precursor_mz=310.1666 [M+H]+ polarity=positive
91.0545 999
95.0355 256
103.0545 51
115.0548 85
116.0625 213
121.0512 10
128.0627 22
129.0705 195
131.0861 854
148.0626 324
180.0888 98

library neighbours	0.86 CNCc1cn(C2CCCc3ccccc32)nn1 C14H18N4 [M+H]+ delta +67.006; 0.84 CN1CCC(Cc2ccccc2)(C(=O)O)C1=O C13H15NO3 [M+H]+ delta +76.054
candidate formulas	C17H19N5O (+1.2 ppm), C12H19F4N5 (+5.4 ppm), C11H21F2N5O3 (-6.2 ppm), C12H25FN3O3P (-7.9 ppm); 21 CHNOPSFCl formulas within 10 ppm
formula	C17H19N5O
diagnostic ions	91.0545 = benzyl/tropylium
smiles	COCc1cc(NCC2CC2c2ccccc2)n2ncnc2n1
instrument	Bruker timsTOF Pro 2
collision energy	40 eV
ccs	176.1
